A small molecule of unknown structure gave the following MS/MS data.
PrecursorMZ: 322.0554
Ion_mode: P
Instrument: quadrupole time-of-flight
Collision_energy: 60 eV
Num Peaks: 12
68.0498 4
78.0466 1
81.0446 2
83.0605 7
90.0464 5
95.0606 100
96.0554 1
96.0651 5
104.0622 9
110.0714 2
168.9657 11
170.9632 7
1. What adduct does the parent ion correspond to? [M+H]+
2. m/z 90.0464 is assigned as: C7H6+
3. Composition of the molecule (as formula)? C14H16BrN3O
4. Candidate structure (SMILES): Cn1nccc1CNC(=O)CCc1ccc(Br)cc1
